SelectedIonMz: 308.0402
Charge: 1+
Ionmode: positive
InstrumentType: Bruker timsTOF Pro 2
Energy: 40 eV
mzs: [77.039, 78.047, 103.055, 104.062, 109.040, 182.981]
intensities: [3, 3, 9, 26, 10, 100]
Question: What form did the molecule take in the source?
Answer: [M+H]+
Question: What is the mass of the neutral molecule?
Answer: 307.0320
Question: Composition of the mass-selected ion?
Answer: C13H15BrN3O+
Question: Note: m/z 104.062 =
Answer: C8H8+
Question: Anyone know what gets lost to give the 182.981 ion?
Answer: C5H7N3O
Question: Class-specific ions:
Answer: 77.039 = phenyl
Question: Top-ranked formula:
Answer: C13H14BrN3O
Question: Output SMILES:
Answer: Cc1cccc(CNC(=O)c2cnn(C)c2)c1Br
